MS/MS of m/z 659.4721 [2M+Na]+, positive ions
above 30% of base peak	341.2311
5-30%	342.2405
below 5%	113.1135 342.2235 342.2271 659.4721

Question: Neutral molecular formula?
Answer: C18H30N4O
Question: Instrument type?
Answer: Bruker timsTOF Pro 2
Question: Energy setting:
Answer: stepped 20/40/60 eV
Question: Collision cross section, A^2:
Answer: 281.5
